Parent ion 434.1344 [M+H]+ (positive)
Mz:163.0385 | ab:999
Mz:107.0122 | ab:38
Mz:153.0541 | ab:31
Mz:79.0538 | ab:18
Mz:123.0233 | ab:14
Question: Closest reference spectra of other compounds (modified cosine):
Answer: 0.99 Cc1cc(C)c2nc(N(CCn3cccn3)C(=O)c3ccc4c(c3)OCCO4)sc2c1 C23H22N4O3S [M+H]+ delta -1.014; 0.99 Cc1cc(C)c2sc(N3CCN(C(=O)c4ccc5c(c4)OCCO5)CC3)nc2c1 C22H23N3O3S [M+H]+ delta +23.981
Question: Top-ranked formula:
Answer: C21H21F2N3O3S
Question: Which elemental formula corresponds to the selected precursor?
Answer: C21H22F2N3O3S+
Question: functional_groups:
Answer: amide, tertiary amine, benzene ring, thiazole, aryl fluoride
Question: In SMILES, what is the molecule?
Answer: CN(C)CCCN(C(=O)c1ccc2c(c1)OCCO2)c1nc2c(F)cc(F)cc2s1
Question: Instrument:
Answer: Orbitrap ID-X
Question: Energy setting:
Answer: NCE 60%
